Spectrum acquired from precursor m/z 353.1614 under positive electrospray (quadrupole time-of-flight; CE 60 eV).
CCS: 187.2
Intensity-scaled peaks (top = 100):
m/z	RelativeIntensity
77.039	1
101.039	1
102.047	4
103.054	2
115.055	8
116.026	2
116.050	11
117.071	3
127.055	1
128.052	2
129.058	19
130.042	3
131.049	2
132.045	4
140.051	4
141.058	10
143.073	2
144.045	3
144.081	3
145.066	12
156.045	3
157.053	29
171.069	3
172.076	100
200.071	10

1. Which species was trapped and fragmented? [M+H]+
2. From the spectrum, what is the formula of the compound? C19H20N4O3
3. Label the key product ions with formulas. 200.071 C12H10NO2+, 172.076 C11H10NO+, 141.058 C10H7N+, 140.051 C10H6N+, 129.058 C9H7N+
4. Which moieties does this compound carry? amide, alcohol, methoxy, benzene ring, pyridine, pyrazole
5. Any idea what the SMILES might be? COc1ccc2cc(C(=O)NC3CC(O)C3n3cccn3)c(C)nc2c1
